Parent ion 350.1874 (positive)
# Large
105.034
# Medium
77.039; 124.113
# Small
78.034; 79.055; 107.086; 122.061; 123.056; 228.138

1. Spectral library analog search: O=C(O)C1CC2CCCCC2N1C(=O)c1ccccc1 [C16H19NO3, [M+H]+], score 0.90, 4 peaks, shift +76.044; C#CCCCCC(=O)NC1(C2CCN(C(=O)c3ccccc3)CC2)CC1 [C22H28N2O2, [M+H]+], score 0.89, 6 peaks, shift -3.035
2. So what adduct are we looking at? [M+H]+
3. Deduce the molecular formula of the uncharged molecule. C21H23N3O2
4. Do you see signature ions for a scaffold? 105.034 = benzoyl, 77.039 = phenyl
5. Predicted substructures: amide; benzene ring; pyridine; piperidine
6. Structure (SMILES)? O=C(NC12CCCC1N(C(=O)c1ccccc1)CCC2)c1cccnc1
7. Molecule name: N-{1-benzoyl-octahydro-1H-cyclopenta[b]pyridin-4a-yl}pyridine-3-carboxamide
8. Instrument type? Bruker timsTOF Pro 2
9. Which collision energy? 40 eV
10. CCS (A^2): 186.3
